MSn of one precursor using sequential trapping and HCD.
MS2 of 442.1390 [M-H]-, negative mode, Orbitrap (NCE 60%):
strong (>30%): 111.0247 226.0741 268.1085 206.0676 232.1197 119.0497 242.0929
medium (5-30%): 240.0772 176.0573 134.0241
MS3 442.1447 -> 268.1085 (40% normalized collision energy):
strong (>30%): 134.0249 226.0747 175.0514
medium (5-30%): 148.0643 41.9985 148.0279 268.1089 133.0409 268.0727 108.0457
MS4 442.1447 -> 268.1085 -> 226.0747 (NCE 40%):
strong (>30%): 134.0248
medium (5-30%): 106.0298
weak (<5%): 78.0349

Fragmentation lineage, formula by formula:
C25H20N3O5- -(C10H6O3)-> C15H14N3O2- -(C2H4N)-> C13H10N2O2-
What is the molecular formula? C25H21N3O5. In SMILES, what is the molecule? CC1Oc2ccc(NC(=O)c3cccc(NC(=O)C4Cc5ccccc5O4)c3)cc2NC1=O.
